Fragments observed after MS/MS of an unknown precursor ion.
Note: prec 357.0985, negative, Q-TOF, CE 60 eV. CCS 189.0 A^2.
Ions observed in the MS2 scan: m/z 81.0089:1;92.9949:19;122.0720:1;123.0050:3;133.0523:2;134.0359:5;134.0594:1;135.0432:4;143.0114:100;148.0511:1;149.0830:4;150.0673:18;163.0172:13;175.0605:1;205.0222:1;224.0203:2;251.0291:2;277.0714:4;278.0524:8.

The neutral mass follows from [M-H]- as 357.0985 + 1.0073 = 358.1058 Da.
Formula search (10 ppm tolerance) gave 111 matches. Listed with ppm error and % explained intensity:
C12H18N6O5S -0.5 ppm, 99%
C10H20FN4O7P +1.2 ppm, 94%
C15H14F4N4O2 +1.4 ppm, 99%
C12H15F5N4O3 -1.8 ppm, 93%
C15H14F4N4O2 and C12H18N6O5S explain the fragments about equally well. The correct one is C15H14F4N4O2 (+1.4 ppm, RDBE 9).
Product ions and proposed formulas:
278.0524 C13H7F3N3O-, loss of C2H6FNO
163.0172 C7H3F4-, loss of C8H10N4O2
150.0673 C7H8N3O-, loss of C8H5F4NO
149.0830 C7H9N4-, loss of C8H4F4O2
143.0114 C7H2F3-, loss of C8H11FN4O2
134.0359 C6H4N3O-, loss of C9H9F4NO
Pretty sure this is CC(C)c1n[nH]c(C(N)=O)c1NC(=O)c1cc(C(F)(F)F)ccc1F - formula checks out as C15H14F4N4O2.
